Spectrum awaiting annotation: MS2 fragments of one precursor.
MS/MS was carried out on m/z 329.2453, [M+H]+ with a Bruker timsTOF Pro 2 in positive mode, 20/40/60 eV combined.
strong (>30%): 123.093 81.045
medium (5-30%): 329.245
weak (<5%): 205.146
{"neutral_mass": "328.2375", "formula": "C18H28N6", "rdbe": "8", "groups": "tertiary amine, pyrazole", "smiles": "CCCn1cc(CN2CCCN(c3nc(C)cnc3C)CC2)cn1"}
